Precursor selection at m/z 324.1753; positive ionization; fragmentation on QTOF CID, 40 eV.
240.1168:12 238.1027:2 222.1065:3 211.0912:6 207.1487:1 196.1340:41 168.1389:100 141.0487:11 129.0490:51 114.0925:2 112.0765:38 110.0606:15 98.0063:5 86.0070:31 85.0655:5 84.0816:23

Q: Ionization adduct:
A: [M+H]+
Q: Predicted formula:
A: C16H25N3O2S
Q: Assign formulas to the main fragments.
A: 196.1340 C11H18NO2+; 168.1389 C10H18NO+; 129.0490 C5H9N2S+
Q: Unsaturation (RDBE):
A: 6
Q: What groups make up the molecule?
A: amide; piperidine; thiazole
Q: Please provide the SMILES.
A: CN(Cc1nccs1)C(=O)C1CCCN(C(=O)C(C)(C)C)C1
